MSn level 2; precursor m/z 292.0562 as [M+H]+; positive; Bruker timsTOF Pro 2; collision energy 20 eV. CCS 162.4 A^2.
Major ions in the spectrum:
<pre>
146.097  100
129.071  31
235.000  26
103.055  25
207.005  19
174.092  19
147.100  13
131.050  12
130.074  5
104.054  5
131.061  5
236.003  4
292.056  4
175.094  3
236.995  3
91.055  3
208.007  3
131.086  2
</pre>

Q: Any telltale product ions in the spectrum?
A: 91.055 = benzyl/tropylium
Q: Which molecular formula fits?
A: C13H13N3OS2
Q: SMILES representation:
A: O=C(NC1CC1)C(Sc1nncs1)c1ccccc1
